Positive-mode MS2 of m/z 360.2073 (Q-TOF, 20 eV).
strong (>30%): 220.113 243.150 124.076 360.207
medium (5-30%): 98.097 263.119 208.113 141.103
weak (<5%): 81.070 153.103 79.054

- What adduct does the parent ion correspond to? [M+H]+
- Formula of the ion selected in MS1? C23H26N3O+
- How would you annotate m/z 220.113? C16H14N+
- Which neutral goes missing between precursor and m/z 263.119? C6H11N
- Formula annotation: C23H25N3O
- Total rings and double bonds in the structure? 13
- Anyone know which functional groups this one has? urea; benzene ring; indole; pyrrolidine
- Report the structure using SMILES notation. O=C(NCC(c1ccccc1)c1c[nH]c2ccccc12)N1CCC2(CC2)C1
